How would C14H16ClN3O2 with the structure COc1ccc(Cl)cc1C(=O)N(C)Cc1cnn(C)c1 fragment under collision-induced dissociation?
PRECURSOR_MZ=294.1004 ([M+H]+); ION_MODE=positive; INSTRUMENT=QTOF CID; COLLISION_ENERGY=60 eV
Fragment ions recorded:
m/z: 68.0493 abundance: 2; m/z: 75.0232 abundance: 4; m/z: 77.0381 abundance: 5; m/z: 95.0603 abundance: 100; m/z: 97.9913 abundance: 3; m/z: 110.9998 abundance: 21; m/z: 125.9870 abundance: 32; m/z: 153.9821 abundance: 6; m/z: 169.0051 abundance: 7
